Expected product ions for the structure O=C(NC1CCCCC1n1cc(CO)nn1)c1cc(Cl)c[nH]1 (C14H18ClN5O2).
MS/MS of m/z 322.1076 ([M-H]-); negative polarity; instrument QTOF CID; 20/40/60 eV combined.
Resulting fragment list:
above 30% of base peak	98.0366 [C3H4N3O-] 223.0644 [C11H12ClN2O-] 322.1077 [C14H17ClN5O2-]
5-30%	68.0258 [C2H2N3-] 99.9964 [C4H3ClN-] 137.1082 [C8H13N2-] 143.0016 [C5H4ClN2O-] 264.0911
CCS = 173.1
